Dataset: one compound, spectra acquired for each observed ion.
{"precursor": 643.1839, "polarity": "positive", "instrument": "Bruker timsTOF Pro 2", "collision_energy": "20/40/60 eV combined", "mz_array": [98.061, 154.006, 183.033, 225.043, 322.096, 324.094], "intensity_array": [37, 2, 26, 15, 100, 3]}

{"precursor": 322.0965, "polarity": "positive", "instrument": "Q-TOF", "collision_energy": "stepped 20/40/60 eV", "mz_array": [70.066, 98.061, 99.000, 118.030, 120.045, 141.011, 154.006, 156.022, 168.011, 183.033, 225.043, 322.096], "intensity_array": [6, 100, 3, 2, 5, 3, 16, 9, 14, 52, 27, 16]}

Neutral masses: 321.0883 from 643.1839 as [2M+H]+; 321.0892 from 322.0965 as [M+H]+.
What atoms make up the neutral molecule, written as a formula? C15H16ClN3O3
What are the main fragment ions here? from the [2M+H]+ precursor, 322.096 C15H17ClN3O3+, 225.043 C10H10ClN2O2+, 183.033 C8H8ClN2O+, 98.061 C5H8NO+
SMILES: COc1c(Cl)cccc1-c1noc(CC2CCCC(=O)N2)n1
